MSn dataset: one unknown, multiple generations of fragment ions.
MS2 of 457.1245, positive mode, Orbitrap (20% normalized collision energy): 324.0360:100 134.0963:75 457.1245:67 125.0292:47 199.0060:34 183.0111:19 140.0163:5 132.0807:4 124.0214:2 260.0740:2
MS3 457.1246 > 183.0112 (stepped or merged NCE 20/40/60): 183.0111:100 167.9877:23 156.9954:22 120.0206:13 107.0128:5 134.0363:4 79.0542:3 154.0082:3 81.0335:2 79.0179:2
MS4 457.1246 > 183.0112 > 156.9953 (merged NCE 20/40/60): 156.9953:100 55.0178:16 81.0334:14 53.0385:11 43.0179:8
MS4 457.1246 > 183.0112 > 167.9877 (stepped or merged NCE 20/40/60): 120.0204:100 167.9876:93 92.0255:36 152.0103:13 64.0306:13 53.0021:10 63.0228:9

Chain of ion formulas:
C23H25N2O4S2+ -(C15H18N2OS)-> C8H7O3S+ -(C2H2)-> C6H5O3S+
C23H25N2O4S2+ -(C15H18N2OS)-> C8H7O3S+ -(CH3)-> C7H4O3S+
Adduct: [M+H]+
Formula: C23H24N2O4S2
Smiles: O=S(=O)(NCC(c1ccsc1)N1CCc2ccccc2C1)c1ccc2c(c1)OCCO2
